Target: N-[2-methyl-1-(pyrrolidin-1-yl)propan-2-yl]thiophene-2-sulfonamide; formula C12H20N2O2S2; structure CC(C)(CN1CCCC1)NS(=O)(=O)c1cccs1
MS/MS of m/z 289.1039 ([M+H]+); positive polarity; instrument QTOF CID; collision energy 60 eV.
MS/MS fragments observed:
68.0495 : 0.06 (C4H6N+);
70.0652 : 0.22 (C4H8N+);
82.0650 : 0.07 (C5H8N+);
82.9950 : 0.06 (C4H3S+);
83.0725 : 0.06 (C5H9N+);
84.0807 : 0.11 (C5H10N+);
96.0809 : 1.00 (C6H10N+);
98.9899 : 0.06;
110.0966 : 0.41 (C7H12N+);
111.1045 : 0.38 (C7H13N+);
126.1279 : 0.21 (C8H16N+)
